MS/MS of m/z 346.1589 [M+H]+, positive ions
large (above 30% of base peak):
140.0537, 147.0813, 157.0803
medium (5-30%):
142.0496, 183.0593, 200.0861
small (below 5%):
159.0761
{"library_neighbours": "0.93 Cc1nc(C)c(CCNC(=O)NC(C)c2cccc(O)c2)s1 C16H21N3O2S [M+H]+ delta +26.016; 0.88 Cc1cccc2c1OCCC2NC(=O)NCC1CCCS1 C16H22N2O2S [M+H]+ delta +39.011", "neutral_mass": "345.1511", "candidate_formulas": "C18H23N3O2S (+1.5 ppm), C13H29FNO4PS (-6.6 ppm), C11H23F3N5O2P (-7.3 ppm); 58 CHNOPSFCl formulas within 10 ppm", "formula": "C18H23N3O2S", "rdbe": "9", "smiles": "CCc1cnc(C(C)NC(=O)NC2CCc3c(OC)cccc32)s1", "name": "3-[1-(5-ethyl-1,3-thiazol-2-yl)ethyl]-1-(4-methoxy-2,3-dihydro-1H-inden-1-yl)urea", "instrument": "Bruker timsTOF Pro 2", "collision_energy": "20 eV", "ccs": "184.0"}
